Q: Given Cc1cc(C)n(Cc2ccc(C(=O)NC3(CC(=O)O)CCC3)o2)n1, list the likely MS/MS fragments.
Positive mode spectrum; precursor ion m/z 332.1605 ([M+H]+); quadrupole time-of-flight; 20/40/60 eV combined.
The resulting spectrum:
 m/z (Th) abundance annotation
  77.0386        10     C6H5+
  79.0539         2     C6H7+
  86.0241         3  C3H4NO2+
  91.0540         2
  95.0494        16    C6H7O+
 107.0496        70
 109.0285         6   C6H5O2+
 119.0494        14
 120.0448        25   C7H6NO+
 121.0289         3   C7H5O2+
 124.0398         4  C6H6NO2+
 134.0599         3   C8H8NO+
 162.0557         3  C9H8NO2+
 164.1077         6 C10H14NO+
 180.0659        26 C9H10NO3+
 190.0872         6 C11H12NO2+
 236.0923       100 C12H14NO4+
 332.1614         9 C17H22N3O4+
CCS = 179.1
